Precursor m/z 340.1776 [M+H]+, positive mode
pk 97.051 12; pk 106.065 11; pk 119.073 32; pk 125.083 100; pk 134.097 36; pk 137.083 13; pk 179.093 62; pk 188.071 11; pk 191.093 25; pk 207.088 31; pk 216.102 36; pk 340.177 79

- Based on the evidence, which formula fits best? C18H21N5O2
- Fragmentation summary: 216.102 C13H14NO2+; 179.093 C8H11N4O+; 134.097 C9H12N+; 125.083 C5H9N4+; 119.073 C8H9N+
- Top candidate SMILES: CCc1ccccc1N1CC(C(=O)N2CCCn3ncnc32)CC1=O
- Which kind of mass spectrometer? Bruker timsTOF Pro 2
- Which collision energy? stepped 20/40/60 eV
- CCS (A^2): 182.5
